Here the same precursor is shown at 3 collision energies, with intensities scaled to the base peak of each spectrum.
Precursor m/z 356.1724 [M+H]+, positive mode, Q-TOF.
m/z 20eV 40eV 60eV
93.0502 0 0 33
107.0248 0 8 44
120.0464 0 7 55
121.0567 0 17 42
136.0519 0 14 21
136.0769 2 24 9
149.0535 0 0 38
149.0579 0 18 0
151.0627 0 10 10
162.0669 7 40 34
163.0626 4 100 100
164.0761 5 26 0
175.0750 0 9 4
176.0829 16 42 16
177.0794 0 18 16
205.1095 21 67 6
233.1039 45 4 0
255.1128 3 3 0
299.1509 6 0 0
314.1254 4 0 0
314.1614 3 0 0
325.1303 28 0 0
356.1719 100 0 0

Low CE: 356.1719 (C18H22N5O3+) most intense. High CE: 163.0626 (C7H7N4O+) most intense.
Q: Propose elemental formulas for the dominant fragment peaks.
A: 325.1303 C17H17N4O3+, 233.1039 C11H13N4O2+, 205.1095 C10H13N4O+, 177.0794 C8H9N4O+, 176.0829 C9H10N3O+, 163.0626 C7H7N4O+, 162.0669 C8H8N3O+, 136.0769 C8H10NO+
Q: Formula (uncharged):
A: C18H21N5O3
Q: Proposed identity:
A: N-(2-methoxyphenyl)-2-({3-methyl-[1,2]oxazolo[5,4-d]pyrimidin-4-yl}(propyl)amino)acetamide
Q: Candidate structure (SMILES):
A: CCCN(CC(=O)Nc1ccccc1OC)c1ncnc2onc(C)c12
